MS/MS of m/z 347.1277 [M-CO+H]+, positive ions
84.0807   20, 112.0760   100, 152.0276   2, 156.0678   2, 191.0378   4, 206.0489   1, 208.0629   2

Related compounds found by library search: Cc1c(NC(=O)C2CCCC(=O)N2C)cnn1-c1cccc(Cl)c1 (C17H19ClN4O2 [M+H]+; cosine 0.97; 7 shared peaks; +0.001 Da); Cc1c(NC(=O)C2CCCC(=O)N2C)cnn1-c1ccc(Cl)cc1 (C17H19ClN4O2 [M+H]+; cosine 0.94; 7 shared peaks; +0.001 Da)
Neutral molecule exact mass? 374.1164
Candidate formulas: C10H20ClF5N4O3 (+2.5 ppm), C16H21ClF2N4S (+2.6 ppm), C17H24Cl2N2O3 (-2.8 ppm), C16H15F5N4O (-3.4 ppm), C13H19ClF4N4O2 (+5.5 ppm); 132 CHNOPSFCl formulas within 10 ppm
Neutral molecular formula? C17H24Cl2N2O3
State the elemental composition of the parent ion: C16H25Cl2N2O2+
Fragmentation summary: 112.0760 C6H10NO+, 84.0807 C5H10N+
Identity: 3-(2,4-dichlorophenoxy)-1-[(3R,5S)-4-(2-hydroxyethyl)-3,5-dimethylpiperazin-1-yl]propan-1-one
Which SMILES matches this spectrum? CC1CN(C(=O)CCOc2ccc(Cl)cc2Cl)CC(C)N1CCO
Instrument: Bruker timsTOF Pro 2
Collision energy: 40 eV
Collision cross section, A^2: 188.1
